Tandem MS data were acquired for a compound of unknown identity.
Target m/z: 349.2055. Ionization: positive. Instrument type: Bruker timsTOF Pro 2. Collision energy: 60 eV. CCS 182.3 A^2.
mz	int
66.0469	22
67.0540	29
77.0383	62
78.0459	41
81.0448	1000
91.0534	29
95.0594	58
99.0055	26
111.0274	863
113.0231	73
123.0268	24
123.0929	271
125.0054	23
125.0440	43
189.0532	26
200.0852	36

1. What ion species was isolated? [M+H]+
2. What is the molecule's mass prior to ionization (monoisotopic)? 348.1984
3. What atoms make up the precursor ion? C18H29N4OS+
4. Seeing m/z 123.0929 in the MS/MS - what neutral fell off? C11H18N2OS
5. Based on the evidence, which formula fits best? C18H28N4OS
6. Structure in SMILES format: CCCn1cc(CNCC(c2ccc(C)s2)N2CCOCC2)cn1
7. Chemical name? [2-(5-methylthiophen-2-yl)-2-(morpholin-4-yl)ethyl][(1-propyl-1H-pyrazol-4-yl)methyl]amine
